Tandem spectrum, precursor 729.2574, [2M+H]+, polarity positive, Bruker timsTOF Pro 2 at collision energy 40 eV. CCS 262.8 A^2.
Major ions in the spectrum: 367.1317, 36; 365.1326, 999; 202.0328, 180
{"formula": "C21H20N2O2S", "fragments": "202.0328 C11H8NOS+", "rdbe": "13", "smiles": "Cc1nc(-c2cccc(C(=O)N3CC(COc4ccccc4)C3)c2)cs1"}
